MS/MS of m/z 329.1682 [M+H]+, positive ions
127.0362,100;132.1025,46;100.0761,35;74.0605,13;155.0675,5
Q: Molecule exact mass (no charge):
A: 328.1598
Q: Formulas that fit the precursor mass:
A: C11H20N8O4 (+0.5 ppm), C16H22F2N2O3 (+3.3 ppm), C17H29O2PS (-5.1 ppm), C19H21FN2O2 (+6.8 ppm), C11H25FN4O4S (+8.7 ppm); 43 CHNOPSFCl formulas within 10 ppm
Q: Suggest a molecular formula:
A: C16H22F2N2O3
Q: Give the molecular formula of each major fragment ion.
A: 155.0675 C9H9F2+, 132.1025 C6H14NO2+, 127.0362 C7H5F2+, 100.0761 C5H10NO+, 74.0605 C3H8NO+
Q: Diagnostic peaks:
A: 100.0761 = methylene-morpholinium
Q: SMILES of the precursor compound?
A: CCC(NC(=O)N1CCOC(COC)C1)c1ccc(F)cc1F
Q: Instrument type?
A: Bruker timsTOF Pro 2
Q: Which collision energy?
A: 40 eV
Q: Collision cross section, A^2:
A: 171.3
